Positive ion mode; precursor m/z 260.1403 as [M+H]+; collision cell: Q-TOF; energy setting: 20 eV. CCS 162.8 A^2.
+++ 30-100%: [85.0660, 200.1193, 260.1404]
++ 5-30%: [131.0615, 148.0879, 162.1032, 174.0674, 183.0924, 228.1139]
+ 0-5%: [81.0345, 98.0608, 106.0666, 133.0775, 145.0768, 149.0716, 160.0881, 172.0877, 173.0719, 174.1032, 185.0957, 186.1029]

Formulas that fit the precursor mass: C12H22NO3P (-2.7 ppm), C14H17N3O2 (+3.7 ppm), C8H19F2N3O4 (-5.2 ppm), C11H21ClF3N (+6.0 ppm); 13 CHNOPSFCl formulas within 10 ppm. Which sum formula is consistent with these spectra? C14H17N3O2. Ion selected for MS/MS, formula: C14H18N3O2+. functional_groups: methoxy; pyridine. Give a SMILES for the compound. CCc1cccnc1-c1noc(C(OC)C2CC2)n1.
